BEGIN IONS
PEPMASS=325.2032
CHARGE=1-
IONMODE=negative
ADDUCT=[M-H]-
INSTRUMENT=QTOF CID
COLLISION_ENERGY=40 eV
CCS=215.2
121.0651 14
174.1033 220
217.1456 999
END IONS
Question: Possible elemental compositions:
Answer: C19H26N4O (-0.6 ppm), C11H30N6O3S (+1.4 ppm), C12H31N4O4P (+6.7 ppm); 21 CHNOPSFCl formulas within 10 ppm
Question: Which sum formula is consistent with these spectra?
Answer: C19H26N4O
Question: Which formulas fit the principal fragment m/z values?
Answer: 217.1456 C12H17N4-; 174.1033 C10H12N3-
Question: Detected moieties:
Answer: amide, pyrrolidine
Question: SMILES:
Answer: O=C(C=C1CCCC1)N1CC(c2nc(C3CC3)n[nH]2)C(C2CC2)C1
